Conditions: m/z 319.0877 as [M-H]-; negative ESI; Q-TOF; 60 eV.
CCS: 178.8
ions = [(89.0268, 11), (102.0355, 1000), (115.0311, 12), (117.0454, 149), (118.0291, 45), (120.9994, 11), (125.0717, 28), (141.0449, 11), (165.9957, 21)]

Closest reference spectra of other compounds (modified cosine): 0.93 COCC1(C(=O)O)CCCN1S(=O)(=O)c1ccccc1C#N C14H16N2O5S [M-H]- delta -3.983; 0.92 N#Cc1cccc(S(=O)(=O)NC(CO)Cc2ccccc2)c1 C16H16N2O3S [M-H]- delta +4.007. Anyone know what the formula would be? C14H16N4O3S. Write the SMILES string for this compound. CN(C)Cc1nc(CNS(=O)(=O)c2cccc(C#N)c2)co1.
